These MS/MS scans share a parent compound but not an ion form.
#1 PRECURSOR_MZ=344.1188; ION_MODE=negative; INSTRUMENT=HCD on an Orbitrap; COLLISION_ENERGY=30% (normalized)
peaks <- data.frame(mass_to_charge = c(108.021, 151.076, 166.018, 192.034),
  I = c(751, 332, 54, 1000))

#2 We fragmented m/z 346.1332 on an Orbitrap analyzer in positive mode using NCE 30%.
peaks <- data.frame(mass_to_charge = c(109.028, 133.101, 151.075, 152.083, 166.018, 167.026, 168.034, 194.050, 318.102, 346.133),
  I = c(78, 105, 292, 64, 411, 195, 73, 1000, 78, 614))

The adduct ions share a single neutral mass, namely 345.1261 from 344.1188 as [M-H]-; 345.1259 from 346.1332 as [M+H]+.
Question: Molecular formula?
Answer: C16H19N5O2S
Question: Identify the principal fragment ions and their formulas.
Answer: from the [M+H]+ precursor, 194.050 C7H8N5S+; 166.018 C5H4N5S+; 151.075 C9H11O2+; 133.101 C10H13+; 109.028 C6H5O2+
Question: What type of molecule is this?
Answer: Purines and purine derivatives
Question: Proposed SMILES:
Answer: CCCOc1ccc(OCCSc2nc3ncnc(N)c3[nH]2)cc1
Question: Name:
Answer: 8-{[2-(4-propoxyphenoxy)ethyl]sulfanyl}-9H-purin-6-amine
